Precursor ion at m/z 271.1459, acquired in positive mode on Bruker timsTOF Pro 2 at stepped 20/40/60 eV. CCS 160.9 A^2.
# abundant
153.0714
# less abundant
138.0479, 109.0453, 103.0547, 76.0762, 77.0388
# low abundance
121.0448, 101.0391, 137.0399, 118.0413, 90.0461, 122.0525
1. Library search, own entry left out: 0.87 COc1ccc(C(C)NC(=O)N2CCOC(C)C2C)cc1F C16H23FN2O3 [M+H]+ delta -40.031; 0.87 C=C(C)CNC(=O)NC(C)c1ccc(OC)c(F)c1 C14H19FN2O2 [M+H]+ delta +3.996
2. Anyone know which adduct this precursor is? [M+H]+
3. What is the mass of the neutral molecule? 270.1380
4. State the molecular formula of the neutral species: C13H19FN2O3
5. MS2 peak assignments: 153.0714 C9H10FO+, 138.0479 C8H7FO+, 121.0448 C8H6F+, 109.0453 C7H6F+, 103.0547 C8H7+, 101.0391 C8H5+, 77.0388 C6H5+, 76.0762 C3H10NO+
6. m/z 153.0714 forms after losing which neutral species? C4H10N2O2
7. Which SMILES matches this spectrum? COc1ccc(C(C)NC(=O)NCC(C)O)cc1F
